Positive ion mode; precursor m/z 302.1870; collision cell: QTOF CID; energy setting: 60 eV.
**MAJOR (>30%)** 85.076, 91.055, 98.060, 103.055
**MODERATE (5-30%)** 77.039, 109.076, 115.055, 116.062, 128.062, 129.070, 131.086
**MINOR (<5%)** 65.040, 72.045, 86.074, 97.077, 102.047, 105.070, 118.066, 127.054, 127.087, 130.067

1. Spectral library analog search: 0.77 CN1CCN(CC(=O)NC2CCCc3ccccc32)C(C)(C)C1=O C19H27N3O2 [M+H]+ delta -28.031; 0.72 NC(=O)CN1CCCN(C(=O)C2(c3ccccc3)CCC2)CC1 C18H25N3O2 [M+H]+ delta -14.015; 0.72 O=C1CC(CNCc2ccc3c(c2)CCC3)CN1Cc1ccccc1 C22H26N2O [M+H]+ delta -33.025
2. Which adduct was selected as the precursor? [M+H]+
3. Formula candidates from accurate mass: C17H23N3O2 (+2.3 ppm), C12H23F4N3O (+6.6 ppm), C14H27N3O2S (-8.9 ppm); 15 CHNOPSFCl formulas within 10 ppm
4. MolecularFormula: C17H23N3O2
5. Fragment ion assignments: 131.086 C10H11+; 116.062 C9H8+; 115.055 C9H7+; 103.055 C8H7+; 98.060 C5H8NO+; 91.055 C7H7+; 85.076 C4H9N2+; 77.039 C6H5+
6. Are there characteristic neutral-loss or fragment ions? 77.039 = phenyl
7. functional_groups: amide, lactam, tertiary amine, benzene ring
8. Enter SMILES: O=C1CCN(CC(=O)NCC2(c3ccccc3)CC2)CCN1
9. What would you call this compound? 2-(5-oxo-1,4-diazepan-1-yl)-N-[(1-phenylcyclopropyl)methyl]acetamide
